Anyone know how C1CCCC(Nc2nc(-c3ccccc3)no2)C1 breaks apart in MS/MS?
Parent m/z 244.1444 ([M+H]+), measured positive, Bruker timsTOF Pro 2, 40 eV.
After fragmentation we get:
> 30 %: [77.039	119.061]
5–30 %: [83.086	92.050]
CCS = 160.5
